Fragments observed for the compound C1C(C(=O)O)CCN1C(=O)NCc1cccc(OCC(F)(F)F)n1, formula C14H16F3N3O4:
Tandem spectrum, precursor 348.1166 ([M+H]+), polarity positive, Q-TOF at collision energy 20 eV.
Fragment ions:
98.061	3
116.071	26
190.048	10
233.054	100
348.117	11
Ion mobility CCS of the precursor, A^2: 172.5
